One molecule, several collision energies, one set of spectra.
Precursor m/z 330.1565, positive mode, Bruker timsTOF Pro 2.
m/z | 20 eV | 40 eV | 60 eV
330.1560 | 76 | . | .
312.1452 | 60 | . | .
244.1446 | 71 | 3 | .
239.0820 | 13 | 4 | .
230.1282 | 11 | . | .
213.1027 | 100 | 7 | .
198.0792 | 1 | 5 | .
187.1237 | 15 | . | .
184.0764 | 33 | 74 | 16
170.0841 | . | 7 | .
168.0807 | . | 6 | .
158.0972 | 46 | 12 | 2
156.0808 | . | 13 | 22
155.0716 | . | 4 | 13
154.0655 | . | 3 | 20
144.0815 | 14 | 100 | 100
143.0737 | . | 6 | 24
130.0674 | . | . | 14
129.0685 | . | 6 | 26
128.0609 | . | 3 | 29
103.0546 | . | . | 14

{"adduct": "[M+H]+", "fragments": "312.1452 C16H18N5O2+, 187.1237 C12H15N2+, 184.0764 C12H10NO+, 144.0815 C10H10N+, 143.0737 C10H9N+, 130.0674 C9H8N+, 103.0546 C8H7+", "formula": "C16H19N5O3", "smiles": "CCNC(=O)N1CCc2c(cccc2-n2nnc(C(=O)O)c2C)C1"}
